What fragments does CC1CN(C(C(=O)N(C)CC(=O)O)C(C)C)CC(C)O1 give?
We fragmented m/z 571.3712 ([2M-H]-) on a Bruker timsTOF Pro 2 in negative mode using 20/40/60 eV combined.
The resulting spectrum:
'285.182','1.00'
'241.192','0.14'
'88.040','0.03'
Ion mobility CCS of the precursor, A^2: 242.5
